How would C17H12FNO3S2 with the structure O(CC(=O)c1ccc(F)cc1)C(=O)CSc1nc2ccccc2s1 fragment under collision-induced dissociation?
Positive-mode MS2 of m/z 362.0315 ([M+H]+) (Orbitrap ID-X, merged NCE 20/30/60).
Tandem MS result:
207.9885:100,
179.9935:81,
136.0214:39,
362.0312:21,
44.9792:8,
104.0492:3,
198.0041:2,
109.0446:2
